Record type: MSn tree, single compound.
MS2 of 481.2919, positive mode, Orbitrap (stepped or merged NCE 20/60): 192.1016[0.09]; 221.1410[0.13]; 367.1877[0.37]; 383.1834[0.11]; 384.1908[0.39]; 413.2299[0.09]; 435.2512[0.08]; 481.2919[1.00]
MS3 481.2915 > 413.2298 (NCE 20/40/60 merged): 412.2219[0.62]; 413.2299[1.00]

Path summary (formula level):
C26H37N6O3+ -(C5H8)-> C21H29N6O3+
Question: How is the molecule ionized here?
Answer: [M+H]+
Question: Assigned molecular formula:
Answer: C26H36N6O3
Question: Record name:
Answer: Mps1-IN-2
Question: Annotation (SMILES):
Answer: CCOc1cc(N2CCC(O)CC2)ccc1Nc1ncc2c(n1)N(C1CCCC1)CCC(=O)N2C
